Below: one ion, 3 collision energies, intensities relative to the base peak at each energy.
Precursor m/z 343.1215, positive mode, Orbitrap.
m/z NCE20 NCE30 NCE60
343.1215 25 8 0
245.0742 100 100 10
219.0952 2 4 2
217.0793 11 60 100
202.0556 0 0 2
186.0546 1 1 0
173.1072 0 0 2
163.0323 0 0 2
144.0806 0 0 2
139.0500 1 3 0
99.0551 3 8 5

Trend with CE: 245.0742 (C13H13N2OS+) dominant early, 217.0793 (C12H13N2S+) dominant late.
By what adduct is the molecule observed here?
[M+H]+
Main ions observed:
245.0742 C13H13N2OS+, 217.0793 C12H13N2S+
Deduce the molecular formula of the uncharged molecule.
C17H18N4O2S
Structure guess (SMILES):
Cc1cc(NC(=O)CSc2nc3c(cc2C#N)CCCCC3)no1
